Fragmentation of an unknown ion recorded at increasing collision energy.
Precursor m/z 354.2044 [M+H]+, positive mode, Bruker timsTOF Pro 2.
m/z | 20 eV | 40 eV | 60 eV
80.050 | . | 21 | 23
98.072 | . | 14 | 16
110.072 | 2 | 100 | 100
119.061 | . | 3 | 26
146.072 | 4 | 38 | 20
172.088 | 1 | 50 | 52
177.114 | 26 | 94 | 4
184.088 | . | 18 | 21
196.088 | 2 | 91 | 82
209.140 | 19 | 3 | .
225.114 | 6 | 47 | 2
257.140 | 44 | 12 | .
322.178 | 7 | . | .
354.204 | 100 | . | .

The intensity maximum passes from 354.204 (C18H24N7O+) at low energy to 110.072 (C5H8N3+) at high energy.
Q: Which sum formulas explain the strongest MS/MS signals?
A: 257.140 C14H17N4O+; 225.114 C13H13N4+; 209.140 C10H17N4O+; 196.088 C12H10N3+; 184.088 C11H10N3+; 177.114 C9H13N4+; 172.088 C10H10N3+; 146.072 C8H8N3+
Q: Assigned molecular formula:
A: C18H23N7O
Q: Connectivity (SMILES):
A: COC1CC(c2nc(-c3cccnc3)c[nH]2)N(Cc2nnc(C)n2C)C1
